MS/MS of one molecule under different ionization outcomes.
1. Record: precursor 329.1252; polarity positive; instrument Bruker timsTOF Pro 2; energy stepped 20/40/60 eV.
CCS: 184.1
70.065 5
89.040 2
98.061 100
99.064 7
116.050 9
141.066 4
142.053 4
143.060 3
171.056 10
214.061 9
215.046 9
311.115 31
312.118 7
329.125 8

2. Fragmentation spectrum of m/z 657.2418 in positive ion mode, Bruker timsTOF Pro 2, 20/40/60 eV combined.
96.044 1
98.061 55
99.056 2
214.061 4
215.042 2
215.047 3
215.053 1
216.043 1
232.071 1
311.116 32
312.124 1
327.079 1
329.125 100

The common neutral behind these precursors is 328.1179 from 329.1252 as [M+H]+, 328.1173 from 657.2418 as [2M+H]+.
Formula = C16H16N4O4
Fragments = from the [M+H]+ precursor, 311.115 C16H15N4O3+; 215.046 C11H7N2O3+; 214.061 C11H8N3O2+; 171.056 C10H7N2O+; 98.061 C5H8NO+
Smiles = CN1CC(NC(=O)c2cc(C(=O)O)nn2-c2ccccc2)CC1=O
